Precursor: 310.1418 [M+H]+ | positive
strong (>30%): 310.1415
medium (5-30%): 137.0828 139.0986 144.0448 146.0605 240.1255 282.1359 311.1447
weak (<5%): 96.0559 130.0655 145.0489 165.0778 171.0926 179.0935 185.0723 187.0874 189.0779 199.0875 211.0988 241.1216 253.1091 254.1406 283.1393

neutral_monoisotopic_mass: 309.1338. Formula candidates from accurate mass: C15H15N7O (+2.3 ppm), C9H17F2N7O3 (-5.1 ppm), C19H19NO3 (-6.4 ppm), C10H15F4N7 (+6.5 ppm); 34 CHNOPSFCl formulas within 10 ppm. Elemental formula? C15H15N7O. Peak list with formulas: 165.0778 C7H9N4O+; 139.0986 C6H11N4+; 137.0828 C6H9N4+. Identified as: 4-{3-methyl-5H,6H,7H,8H-[1,2,4]triazolo[4,3-a]pyrazine-7-carbonyl}-1-phenyl-1H-1,2,3-triazole. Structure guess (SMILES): Cc1nnc2n1CCN(C(=O)c1cn(-c3ccccc3)nn1)C2. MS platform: Bruker timsTOF Pro 2. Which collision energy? 20 eV. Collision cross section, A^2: 178.8.
